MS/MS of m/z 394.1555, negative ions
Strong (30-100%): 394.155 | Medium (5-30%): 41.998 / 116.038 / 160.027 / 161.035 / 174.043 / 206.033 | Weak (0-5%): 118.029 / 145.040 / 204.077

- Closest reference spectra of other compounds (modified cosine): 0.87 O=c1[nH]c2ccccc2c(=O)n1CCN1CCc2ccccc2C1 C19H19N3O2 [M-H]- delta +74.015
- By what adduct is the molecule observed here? [M-H]-
- Theoretical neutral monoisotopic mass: 395.1645
- What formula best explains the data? C22H22FN3O3
- Fragment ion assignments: 174.043 C9H6N2O2-, 161.035 C8H5N2O2-, 160.027 C8H4N2O2-, 116.038 C7H4N2-, 41.998 CNO-
- What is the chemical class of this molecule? Organic oxygen compounds > Organooxygen compounds > Carbonyl compounds
- Which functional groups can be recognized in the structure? ketone, tertiary amine, benzene ring, piperidine, pyrimidine, aryl fluoride
- Propose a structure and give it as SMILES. c1cc(C(=O)C2CCN(CCn3c(=O)[nH]c4ccccc4c3=O)CC2)ccc1F
- Common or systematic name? Ketanserin
- Which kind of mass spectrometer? Orbitrap ID-X
- Collision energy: merged NCE 20/60
